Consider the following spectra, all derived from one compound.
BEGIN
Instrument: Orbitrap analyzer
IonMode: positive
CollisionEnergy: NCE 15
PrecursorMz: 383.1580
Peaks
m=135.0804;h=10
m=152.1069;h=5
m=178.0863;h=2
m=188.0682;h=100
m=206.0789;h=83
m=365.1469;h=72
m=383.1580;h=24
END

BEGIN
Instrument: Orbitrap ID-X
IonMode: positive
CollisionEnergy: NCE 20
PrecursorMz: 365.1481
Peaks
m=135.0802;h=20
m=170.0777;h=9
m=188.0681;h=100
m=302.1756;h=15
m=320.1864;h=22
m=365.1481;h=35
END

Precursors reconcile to 382.1507 from 383.1580 as [M+H]+; 382.1514 from 365.1481 as [M+H-H2O]+.
formula: C19H21F3N2O3
fragments: from the [M+H-H2O]+ precursor, 188.0681 C9H9F3N+; 170.0777 C9H10F2N+; 135.0802 C9H11O+
smiles: COc1ccc(CCNC(=O)NCC(O)c2ccc(C(F)(F)F)cc2)cc1
